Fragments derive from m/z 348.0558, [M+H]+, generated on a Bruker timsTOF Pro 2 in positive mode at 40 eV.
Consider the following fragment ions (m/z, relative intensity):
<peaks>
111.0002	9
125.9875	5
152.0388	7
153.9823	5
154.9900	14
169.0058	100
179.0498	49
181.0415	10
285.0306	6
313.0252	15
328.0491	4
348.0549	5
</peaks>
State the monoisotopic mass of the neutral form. 347.0473
Annotated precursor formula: C16H12ClFN3O3+
Which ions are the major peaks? 328.0491 C16H11ClN3O3+; 313.0252 C15H8ClN3O3+; 154.9900 C7H4ClO2+; 111.0002 C6H4Cl+
What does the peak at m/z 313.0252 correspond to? C15H8ClN3O3+
Annotated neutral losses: FH (hydrogen fluoride) to 328.0491
Deduce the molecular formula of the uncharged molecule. C16H11ClFN3O3
From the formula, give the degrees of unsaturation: 12
Contained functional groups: amide, methoxy, benzene ring, pyrimidine, aryl fluoride, aryl chloride
Annotation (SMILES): COc1ccc(Cl)cc1C(=O)Nc1cc2c(=O)[nH]cnc2cc1F
Putative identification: 5-chloro-N-(7-fluoro-4-oxo-3,4-dihydroquinazolin-6-yl)-2-methoxybenzamide
